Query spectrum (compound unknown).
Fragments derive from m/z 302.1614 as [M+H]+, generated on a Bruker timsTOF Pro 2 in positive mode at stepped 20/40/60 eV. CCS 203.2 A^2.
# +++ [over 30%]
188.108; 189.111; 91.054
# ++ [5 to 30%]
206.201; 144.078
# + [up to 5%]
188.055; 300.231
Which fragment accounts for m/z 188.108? C12H14NO+. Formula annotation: C15H19N5O2. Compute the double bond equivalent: 9. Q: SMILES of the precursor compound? O=C(NCc1n[nH]c(=O)[nH]1)c1ccc(N2CCCCC2)cc1.
